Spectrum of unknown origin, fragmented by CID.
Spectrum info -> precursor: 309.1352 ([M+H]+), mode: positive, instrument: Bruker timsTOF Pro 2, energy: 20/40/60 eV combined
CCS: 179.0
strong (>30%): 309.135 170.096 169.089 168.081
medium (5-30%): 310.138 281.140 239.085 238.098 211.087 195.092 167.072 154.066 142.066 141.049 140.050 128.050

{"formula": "C17H16N4O2", "smiles": "C1CC1c1cc(-c2nc(CC(=O)NC)no2)c2ccccc2n1"}
